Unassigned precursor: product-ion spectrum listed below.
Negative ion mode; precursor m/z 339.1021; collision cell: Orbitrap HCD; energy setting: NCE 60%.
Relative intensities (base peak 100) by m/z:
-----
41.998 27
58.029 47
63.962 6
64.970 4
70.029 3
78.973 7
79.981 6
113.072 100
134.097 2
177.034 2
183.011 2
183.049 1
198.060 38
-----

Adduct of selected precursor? [M-H]-
Which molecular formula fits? C15H20N2O5S
Best-matching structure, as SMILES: CC(C)c1ccc(C(=O)O)cc1S(=O)(=O)N1CCNC(=O)CC1
